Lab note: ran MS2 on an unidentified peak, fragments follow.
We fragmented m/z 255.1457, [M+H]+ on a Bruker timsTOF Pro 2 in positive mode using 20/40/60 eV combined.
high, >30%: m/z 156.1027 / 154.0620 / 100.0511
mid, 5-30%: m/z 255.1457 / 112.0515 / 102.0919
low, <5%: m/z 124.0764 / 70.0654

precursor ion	C11H19N4O3+
formula	C11H18N4O3
groups	amide; methoxy; pyrrolidine
smiles	COC1CCN(C(=O)CCn2ncn(C)c2=O)C1
